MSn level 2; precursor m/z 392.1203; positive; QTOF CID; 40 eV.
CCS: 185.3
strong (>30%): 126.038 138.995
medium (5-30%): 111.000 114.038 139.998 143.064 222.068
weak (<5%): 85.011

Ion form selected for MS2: [M+H]+
What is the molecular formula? C19H22ClN3O2S
Structure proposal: Cc1nc(CCNC(=O)C2CCN(C(=O)c3ccc(Cl)cc3)CC2)cs1
